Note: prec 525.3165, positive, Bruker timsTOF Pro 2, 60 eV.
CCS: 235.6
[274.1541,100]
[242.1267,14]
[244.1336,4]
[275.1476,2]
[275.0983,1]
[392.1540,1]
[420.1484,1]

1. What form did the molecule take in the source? [2M+Na]+
2. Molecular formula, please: C13H21N3O2
3. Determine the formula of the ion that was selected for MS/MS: C26H42N6NaO4+
4. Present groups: amide; methoxy; pyrazole
5. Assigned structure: COC1(CNC(=O)c2cc[nH]n2)CCC(C)CC1
